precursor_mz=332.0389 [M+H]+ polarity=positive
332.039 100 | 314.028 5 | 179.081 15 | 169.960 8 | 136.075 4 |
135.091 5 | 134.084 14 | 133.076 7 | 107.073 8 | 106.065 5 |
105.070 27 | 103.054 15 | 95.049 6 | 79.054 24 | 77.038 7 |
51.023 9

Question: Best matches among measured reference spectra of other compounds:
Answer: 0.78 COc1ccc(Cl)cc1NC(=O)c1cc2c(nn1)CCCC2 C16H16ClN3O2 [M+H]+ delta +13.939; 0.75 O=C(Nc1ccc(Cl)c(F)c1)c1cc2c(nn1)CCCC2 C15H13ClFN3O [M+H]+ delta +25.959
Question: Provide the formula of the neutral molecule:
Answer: C15H14BrN3O
Question: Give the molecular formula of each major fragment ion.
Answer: 314.028 C15H13BrN3+; 169.960 C6H5BrN+; 135.091 C8H11N2+; 134.084 C8H10N2+; 133.076 C8H9N2+; 79.054 C6H7+; 77.038 C6H5+
Question: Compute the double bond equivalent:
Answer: 10
Question: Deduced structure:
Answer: O=C(Nc1ccccc1Br)c1cc2c(nn1)CCCC2
Question: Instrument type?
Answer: Orbitrap ID-X, MSn scans merged into one pseudo-MS2
Question: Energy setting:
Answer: merged NCE 20/40/45/60
